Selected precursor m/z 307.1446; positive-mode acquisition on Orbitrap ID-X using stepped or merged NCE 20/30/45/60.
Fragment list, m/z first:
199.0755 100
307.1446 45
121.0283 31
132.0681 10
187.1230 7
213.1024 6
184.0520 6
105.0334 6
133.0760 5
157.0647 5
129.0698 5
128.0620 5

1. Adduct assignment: [M+H]+
2. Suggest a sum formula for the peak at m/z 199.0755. C13H11O2+
3. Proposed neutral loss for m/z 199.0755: C6H8N2
4. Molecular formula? C19H18N2O2
5. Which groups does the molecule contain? ketone, aniline nitrogen, benzene ring
6. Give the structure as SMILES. Nc1ccccc1NC1=C2C(=O)c3ccccc3OC2CCC1
